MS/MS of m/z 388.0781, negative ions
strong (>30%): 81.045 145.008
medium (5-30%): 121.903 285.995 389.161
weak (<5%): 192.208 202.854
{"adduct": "[M+HCOO]-", "candidate_formulas": "C14H15F2N3O3S (-0.9 ppm), C13H18Cl2F3N3 (-9.0 ppm), C10H19FN3O5PS (+9.3 ppm); 90 CHNOPSFCl formulas within 10 ppm", "formula": "C14H15F2N3O3S", "smiles": "Cn1nccc1S(=O)(=O)N1CC(O)CC1c1cc(F)ccc1F", "instrument": "Bruker timsTOF Pro 2", "collision_energy": "stepped 20/40/60 eV", "ccs": "174.5"}
